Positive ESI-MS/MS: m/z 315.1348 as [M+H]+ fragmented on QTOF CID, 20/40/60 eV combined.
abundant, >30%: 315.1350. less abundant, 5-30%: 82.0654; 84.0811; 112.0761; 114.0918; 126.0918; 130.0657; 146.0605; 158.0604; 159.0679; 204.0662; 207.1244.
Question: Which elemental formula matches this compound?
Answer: C17H18N2O4
Question: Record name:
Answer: 1-[2-(4-oxo-1,4-dihydroquinolin-1-yl)acetyl]piperidine-2-carboxylic acid
Question: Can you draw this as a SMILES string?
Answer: O=C(O)C1CCCCN1C(=O)Cn1ccc(=O)c2ccccc21
